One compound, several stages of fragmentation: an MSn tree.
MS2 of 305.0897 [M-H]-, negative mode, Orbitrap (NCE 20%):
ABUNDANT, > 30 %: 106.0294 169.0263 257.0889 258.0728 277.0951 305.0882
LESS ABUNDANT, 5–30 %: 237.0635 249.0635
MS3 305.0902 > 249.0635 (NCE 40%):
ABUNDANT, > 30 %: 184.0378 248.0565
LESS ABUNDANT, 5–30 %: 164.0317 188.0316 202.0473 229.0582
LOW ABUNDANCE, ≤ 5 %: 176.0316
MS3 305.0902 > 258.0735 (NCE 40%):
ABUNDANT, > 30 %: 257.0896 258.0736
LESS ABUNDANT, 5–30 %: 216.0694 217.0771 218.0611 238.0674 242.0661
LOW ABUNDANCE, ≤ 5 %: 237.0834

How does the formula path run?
C16H12F3N2O- -(C3H4O)-> C13H8F3N2-
C16H12F3N2O- -(CH2FN)-> C15H10F2NO-
Question: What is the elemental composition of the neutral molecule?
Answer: C16H13F3N2O
Question: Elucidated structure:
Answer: N#CC1(CC(=O)NCC#Cc2ccc(C(F)(F)F)cc2)CC1
